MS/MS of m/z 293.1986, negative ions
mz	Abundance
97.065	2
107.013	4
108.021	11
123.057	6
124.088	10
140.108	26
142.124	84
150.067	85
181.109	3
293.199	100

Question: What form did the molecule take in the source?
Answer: [M-H]-
Question: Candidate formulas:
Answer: C15H26N4O2 (+1.0 ppm), C8H26N10S (-1.3 ppm), C12H27FN4O3 (-2.9 ppm), C10H27ClN8 (+3.9 ppm), C14H30O6 (+5.6 ppm); 9 CHNOPSFCl formulas within 10 ppm
Question: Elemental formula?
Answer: C15H26N4O2
Question: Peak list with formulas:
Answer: 150.067 C7H8N3O-, 142.124 C8H16NO-, 140.108 C8H14NO-, 124.088 C6H10N3-, 123.057 C6H7N2O-, 108.021 C4H2N3O-
Question: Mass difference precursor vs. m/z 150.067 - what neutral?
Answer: C8H17NO
Question: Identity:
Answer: 1-[(2-hydroxycyclohexyl)methyl]-1-methyl-3-(1-propyl-1H-pyrazol-4-yl)urea
Question: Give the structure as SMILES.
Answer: CCCn1cc(NC(=O)N(C)CC2CCCCC2O)cn1
Question: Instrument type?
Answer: Bruker timsTOF Pro 2
Question: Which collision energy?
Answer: 20 eV
Question: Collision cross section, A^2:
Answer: 179.7
